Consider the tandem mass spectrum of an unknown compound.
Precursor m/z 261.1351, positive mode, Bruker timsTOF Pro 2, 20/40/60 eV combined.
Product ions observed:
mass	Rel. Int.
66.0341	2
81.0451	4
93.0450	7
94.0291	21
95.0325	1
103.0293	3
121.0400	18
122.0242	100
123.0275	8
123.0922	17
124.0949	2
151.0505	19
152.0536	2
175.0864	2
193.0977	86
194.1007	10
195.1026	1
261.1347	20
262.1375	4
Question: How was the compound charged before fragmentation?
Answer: [M+H]+
Question: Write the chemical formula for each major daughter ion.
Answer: 193.0977 C10H13N2O2+; 151.0505 C7H7N2O2+; 123.0922 C7H11N2+; 122.0242 C6H4NO2+; 121.0400 C6H5N2O+; 94.0291 C5H4NO+; 93.0450 C5H5N2+; 81.0451 C4H5N2+
Question: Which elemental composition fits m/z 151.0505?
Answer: C7H7N2O2+
Question: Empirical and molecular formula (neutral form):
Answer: C13H16N4O2
Question: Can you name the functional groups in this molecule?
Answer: amide; pyridine; pyrazole
Question: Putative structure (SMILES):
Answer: c1(O)ncccc1C(=O)NCC(C)Cn1cccn1
